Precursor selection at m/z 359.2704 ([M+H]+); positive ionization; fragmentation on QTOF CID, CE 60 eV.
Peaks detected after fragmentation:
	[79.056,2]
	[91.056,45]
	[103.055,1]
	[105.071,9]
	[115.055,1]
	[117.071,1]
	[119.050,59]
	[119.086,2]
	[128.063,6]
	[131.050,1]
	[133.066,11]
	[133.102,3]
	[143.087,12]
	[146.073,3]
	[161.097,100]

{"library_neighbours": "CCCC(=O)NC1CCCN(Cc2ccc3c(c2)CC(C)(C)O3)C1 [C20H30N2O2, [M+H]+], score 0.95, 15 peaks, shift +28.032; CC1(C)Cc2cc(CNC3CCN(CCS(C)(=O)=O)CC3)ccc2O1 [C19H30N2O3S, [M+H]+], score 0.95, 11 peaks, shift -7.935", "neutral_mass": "358.2620", "candidate_formulas": "C20H39O3P (-1.6 ppm), C21H39ClO2 (-2.1 ppm), C22H34N2O2 (+3.1 ppm), C15H31FN8O (+7.4 ppm), C27H34 (-8.2 ppm); 14 CHNOPSFCl formulas within 10 ppm", "formula": "C22H34N2O2", "smiles": "CC(C)C(C)NC(=O)C1CCN(Cc2ccc3c(c2)CC(C)(C)O3)CC1"}
